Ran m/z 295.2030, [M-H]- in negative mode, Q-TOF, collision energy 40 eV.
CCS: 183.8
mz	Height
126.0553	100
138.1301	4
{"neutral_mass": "296.2100", "formula": "C16H28N2O3", "name": "1-{[cyclohexyl(propan-2-yl)carbamoyl]methyl}pyrrolidine-3-carboxylic acid", "smiles": "CC(C)N(C(=O)CN1CCC(C(=O)O)C1)C1CCCCC1"}
